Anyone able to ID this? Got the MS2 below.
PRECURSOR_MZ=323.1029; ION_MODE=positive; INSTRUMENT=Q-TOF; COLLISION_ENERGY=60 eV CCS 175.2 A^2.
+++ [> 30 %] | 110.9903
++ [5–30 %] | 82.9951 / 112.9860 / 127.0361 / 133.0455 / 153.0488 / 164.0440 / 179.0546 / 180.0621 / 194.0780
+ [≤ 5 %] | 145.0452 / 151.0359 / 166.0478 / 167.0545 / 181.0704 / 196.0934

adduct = [M+H]+
fragments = 127.0361 C7H5F2+, 110.9903 C5H3OS+, 82.9951 C4H3S+
formula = C16H16F2N2OS
groups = amide, tertiary amine, benzene ring, pyrrolidine, thiophene, aryl fluoride
smiles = CN1CCC(NC(=O)c2ccsc2)C1c1ccc(F)c(F)c1
name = N-[2-(3,4-difluorophenyl)-1-methylpyrrolidin-3-yl]thiophene-3-carboxamide
